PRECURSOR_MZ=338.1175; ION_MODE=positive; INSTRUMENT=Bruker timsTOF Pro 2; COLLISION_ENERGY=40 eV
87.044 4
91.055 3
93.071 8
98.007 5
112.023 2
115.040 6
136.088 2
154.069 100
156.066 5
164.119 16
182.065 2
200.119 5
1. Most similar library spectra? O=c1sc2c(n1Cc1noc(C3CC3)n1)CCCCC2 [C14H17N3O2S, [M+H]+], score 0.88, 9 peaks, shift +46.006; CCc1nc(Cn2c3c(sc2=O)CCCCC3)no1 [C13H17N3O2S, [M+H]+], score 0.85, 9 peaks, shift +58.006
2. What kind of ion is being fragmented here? [M+H]+
3. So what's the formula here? C15H19N3O4S
4. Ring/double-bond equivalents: 8
5. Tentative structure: O(C)C(=O)CCc1nc(Cn2c3c(sc2=O)CCCCC3)no1
